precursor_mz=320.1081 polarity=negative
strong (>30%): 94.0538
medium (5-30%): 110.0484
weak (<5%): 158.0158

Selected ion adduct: [M-H]-. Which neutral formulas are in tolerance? C7H21ClFN7O2S (+1.2 ppm), C15H19N3O3S (+2.1 ppm), C10H20ClN7OS (+4.7 ppm), C7H18ClF2N7O3 (+8.1 ppm); 52 CHNOPSFCl formulas within 10 ppm. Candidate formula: C15H19N3O3S. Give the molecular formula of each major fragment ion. 158.0158 C5H6N2O2S-, 94.0538 C5H6N2-. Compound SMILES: Cc1ccc2c(c1)OC(C)CN2S(=O)(=O)c1c(C)n[nH]c1C. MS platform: Bruker timsTOF Pro 2. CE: 60 eV. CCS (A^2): 170.2.
